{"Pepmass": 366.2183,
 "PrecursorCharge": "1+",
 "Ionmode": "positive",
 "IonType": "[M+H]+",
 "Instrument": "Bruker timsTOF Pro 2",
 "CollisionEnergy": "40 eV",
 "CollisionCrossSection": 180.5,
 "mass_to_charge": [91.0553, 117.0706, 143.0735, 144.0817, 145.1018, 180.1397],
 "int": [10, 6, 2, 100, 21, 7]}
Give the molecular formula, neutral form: C22H27N3O2. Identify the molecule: 1-(2-benzyl-3-hydroxy-2-methylpropyl)-3-[2-(1H-indol-3-yl)ethyl]urea. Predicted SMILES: CC(CO)(CNC(=O)NCCc1c[nH]c2ccccc12)Cc1ccccc1.
